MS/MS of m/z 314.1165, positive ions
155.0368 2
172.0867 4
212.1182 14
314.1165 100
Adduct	[M+H]+
Neutral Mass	313.1094
Formula	C16H16ClN5
Smiles	Cc1nc2ccccc2nc1N1CC(Cn2cc(Cl)cn2)C1
Name	2-{3-[(4-chloro-1H-pyrazol-1-yl)methyl]azetidin-1-yl}-3-methylquinoxaline
Instrument	Orbitrap ID-X
Collision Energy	NCE 20
